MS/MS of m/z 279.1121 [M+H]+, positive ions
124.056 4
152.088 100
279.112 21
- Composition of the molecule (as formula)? C12H14F4N2O
- What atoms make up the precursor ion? C12H15F4N2O+
- Annotate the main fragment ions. 124.056 C4H8F2NO+
- Structural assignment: CCN(CC(=O)NCC(F)(F)F)c1cccc(F)c1
- MS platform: Bruker timsTOF Pro 2
- Energy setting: 20 eV
- Collision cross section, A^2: 157.1
